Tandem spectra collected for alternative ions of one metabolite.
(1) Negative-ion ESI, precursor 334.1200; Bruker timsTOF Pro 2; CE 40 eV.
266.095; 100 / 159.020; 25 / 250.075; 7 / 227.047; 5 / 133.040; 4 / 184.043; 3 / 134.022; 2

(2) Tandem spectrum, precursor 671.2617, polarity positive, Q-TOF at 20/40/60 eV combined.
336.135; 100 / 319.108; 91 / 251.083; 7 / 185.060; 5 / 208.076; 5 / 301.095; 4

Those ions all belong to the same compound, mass 335.1273 from 334.1200 as [M-H]-, 335.1272 from 671.2617 as [2M+H]+.
{"formula": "C19H17N3O3", "fragments": "from the [M-H]- precursor, 266.095 C15H12N3O2-; 250.075 C15H10N2O2-; 227.047 C12H7N2O3-; 159.020 C8H3N2O2-; 133.040 C7H5N2O-", "smiles": "NCc1cccc(C(=O)Nc2ccc(NC(=O)c3ccco3)cc2)c1"}
